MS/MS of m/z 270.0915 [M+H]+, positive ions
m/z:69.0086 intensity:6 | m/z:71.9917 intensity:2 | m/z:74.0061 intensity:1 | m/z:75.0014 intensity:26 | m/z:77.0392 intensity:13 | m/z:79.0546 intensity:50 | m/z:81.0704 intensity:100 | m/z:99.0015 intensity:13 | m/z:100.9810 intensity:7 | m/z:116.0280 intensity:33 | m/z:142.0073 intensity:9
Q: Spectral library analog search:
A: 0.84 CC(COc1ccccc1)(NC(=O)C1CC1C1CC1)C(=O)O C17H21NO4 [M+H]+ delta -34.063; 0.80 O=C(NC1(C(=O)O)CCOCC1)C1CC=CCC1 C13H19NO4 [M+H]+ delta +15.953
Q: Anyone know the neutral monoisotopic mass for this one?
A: 269.0834
Q: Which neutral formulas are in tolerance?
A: C8H16FN3O4S (-1.2 ppm), C11H15N3O3S (+3.0 ppm), C14H11F4N (+5.4 ppm), C10H18Cl2FN3 (-7.3 ppm), C8H19N3O3S2 (-9.5 ppm); 27 CHNOPSFCl formulas within 10 ppm
Q: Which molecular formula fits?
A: C11H15N3O3S
Q: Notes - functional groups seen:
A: carboxylic acid; amide
Q: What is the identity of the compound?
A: 2-[(5-methyl-1,3,4-thiadiazol-2-yl)carbamoyl]cyclohexane-1-carboxylic Acid
Q: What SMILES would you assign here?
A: Cc1nnc(NC(=O)C2CCCCC2C(=O)O)s1
Q: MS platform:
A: Bruker timsTOF Pro 2
Q: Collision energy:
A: 60 eV
Q: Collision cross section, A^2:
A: 158.8
